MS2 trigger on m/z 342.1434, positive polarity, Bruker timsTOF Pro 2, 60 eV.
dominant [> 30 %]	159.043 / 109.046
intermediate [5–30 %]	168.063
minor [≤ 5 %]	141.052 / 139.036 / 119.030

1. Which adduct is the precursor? [M+H]+
2. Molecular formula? C16H18F3N3O2
3. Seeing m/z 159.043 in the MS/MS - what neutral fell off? C8H13N3O2
4. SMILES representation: Cn1cc(OC2CN(Cc3ccccc3C(F)(F)F)CC2O)cn1
5. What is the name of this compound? (3R,4R)-4-[(1-methyl-1H-pyrazol-4-yl)oxy]-1-{[2-(trifluoromethyl)phenyl]methyl}pyrrolidin-3-ol
